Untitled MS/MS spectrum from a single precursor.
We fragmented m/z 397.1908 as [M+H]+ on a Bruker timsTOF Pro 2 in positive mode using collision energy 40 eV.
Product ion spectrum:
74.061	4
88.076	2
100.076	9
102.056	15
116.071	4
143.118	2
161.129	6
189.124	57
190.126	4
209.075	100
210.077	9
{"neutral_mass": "396.1831", "precursor_ion": "C18H29N4O4S+", "fragments": "209.075 C10H13N2OS+; 189.124 C8H17N2O3+; 161.129 C7H17N2O2+; 116.071 C5H10NO2+; 102.056 C4H8NO2+; 100.076 C5H10NO+; 74.061 C3H8NO+", "diagnostic_ions": "100.076 = methylene-morpholinium", "formula": "C18H28N4O4S", "rdbe": "7", "groups": "carboxylic acid, tertiary amine, urea, morpholine, thiazole", "smiles": "C1COC(CN(C)CC(=O)O)CN1C(=O)Nc1ncc(C2CCCCC2)s1"}
